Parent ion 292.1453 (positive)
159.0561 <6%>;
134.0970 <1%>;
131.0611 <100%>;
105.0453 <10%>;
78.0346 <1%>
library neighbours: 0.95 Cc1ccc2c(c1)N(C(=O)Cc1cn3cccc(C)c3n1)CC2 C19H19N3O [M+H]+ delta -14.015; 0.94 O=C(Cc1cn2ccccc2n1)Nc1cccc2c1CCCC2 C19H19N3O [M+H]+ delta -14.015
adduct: [M+H]+
formula: C18H17N3O
fragments: 159.0561 C9H7N2O+; 131.0611 C8H7N2+
smiles: O=C(Cc1cn2ccccc2n1)Nc1ccc2c(c1)CCC2
instrument: Bruker timsTOF Pro 2
collision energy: 40 eV
ccs: 174.8
